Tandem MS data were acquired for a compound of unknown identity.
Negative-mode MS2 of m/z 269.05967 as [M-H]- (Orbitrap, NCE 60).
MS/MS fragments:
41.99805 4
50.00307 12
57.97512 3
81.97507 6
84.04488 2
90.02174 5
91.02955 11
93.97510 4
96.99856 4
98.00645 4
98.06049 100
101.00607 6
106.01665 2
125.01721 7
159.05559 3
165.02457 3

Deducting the [M-H]- adduct from the precursor gives 269.05967 + 1.0073 = 270.0669 Da.
At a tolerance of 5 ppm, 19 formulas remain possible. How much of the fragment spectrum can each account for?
C9H16F2N2OS2 -1.0 ppm, 84%
C6H15ClN6O2S +1.4 ppm, 86%
C11H14N2O4S -1.8 ppm, 100%
C8H12F2N2O6 +2.2 ppm, 67%
C10H12FN4O2P -4.6 ppm, 79%
On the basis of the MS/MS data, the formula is C11H14N2O4S (-1.8 ppm; 6 rings and double bonds).
Reading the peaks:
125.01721 C5H5N2S-, loss of C6H8O4
98.06049 C5H8NO-, loss of C6H5NO3S
98.00645 C4H4NS-, loss of C7H9NO4
96.99856 C4H3NS-, loss of C7H10NO4
93.97510 C4NS-, loss of C7H13NO4
81.97507 C3NS-, loss of C8H13NO4
50.00307 C3N-, loss of C8H13NO4S
41.99805 CNO-, loss of C10H13NO3S; cyanate
This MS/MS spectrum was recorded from COc1nscc1CN(C)C(=O)C1(C(=O)O)CC1, which has the formula C11H14N2O4S.
